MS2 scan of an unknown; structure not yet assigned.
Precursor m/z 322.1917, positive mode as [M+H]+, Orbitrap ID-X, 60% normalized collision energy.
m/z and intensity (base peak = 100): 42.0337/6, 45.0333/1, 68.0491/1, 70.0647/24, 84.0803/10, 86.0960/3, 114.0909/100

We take [M+H]+, so the intact neutral weighs 322.1917 - 1.0073 = 321.1844 Da.
The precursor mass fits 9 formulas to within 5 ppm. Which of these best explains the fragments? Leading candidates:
C20H23N3O +1.0 ppm, 100%
C10H21F2N9O +2.2 ppm, 100%
C17H24FN3O2 -2.6 ppm, 100%
Fragment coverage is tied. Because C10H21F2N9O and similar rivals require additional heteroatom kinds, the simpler C20H23N3O is chosen (+1.0 ppm; RDBE 11).
So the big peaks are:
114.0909 C6H12NO+, loss of C14H12N2
84.0803 C5H10N+, loss of C15H14N2O
70.0647 C4H8N+, loss of C16H16N2O
42.0337 C2H4N+, loss of C18H20N2O
Confirmed: c1ccc(Cc2nc3ccccc3n2CCN2CCOCC2)cc1 (C20H23N3O).
